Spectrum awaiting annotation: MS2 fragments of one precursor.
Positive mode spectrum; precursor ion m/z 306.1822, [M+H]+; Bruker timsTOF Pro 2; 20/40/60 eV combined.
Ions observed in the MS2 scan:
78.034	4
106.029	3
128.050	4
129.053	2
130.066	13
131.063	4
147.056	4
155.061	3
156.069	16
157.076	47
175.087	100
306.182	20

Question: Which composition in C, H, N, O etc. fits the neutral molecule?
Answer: C16H23N3O3
Question: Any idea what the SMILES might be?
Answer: CC(C)CC(NC(=O)c1cccnc1N1CCCC1)C(=O)O
